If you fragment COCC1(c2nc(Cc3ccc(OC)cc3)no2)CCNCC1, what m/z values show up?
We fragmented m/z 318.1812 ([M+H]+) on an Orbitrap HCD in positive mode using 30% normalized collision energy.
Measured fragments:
95.085 3
96.081 8
121.065 100
128.107 2
156.102 8
163.042 3
163.087 13
169.097 3
256.145 2
286.156 4
318.181 3
